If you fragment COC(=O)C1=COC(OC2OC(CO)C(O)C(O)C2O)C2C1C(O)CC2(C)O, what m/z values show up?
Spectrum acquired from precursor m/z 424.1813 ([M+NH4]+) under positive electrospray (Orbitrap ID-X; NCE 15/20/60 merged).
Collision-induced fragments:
#mz INTENSITY Annotation
45.033 184 C2H5O+
93.070 177 C7H9+
121.065 627 C8H9O+
149.060 589 C9H9O2+
159.044 147 C10H7O2+
177.054 248 C10H9O3+
181.086 155 C10H13O3+
191.070 800 C11H11O3+
209.081 999 C11H13O4+
227.092 618 C11H15O5+
239.149 589
